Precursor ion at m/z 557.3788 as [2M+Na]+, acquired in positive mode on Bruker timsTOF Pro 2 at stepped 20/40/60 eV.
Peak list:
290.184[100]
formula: C14H25N3O2
